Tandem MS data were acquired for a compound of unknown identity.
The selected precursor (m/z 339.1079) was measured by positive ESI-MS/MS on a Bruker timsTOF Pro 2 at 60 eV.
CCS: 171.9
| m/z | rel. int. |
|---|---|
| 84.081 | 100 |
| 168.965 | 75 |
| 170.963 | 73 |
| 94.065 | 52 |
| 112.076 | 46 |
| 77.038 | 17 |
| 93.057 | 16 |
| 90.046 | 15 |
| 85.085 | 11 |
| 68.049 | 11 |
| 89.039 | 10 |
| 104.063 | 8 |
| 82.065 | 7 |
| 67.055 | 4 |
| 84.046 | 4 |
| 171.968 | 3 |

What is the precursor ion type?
[M+H]+
So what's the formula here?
C16H23BrN2O
Inferred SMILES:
c1cccc(Br)c1C(C)(C)CNC(=O)C1CCNCC1
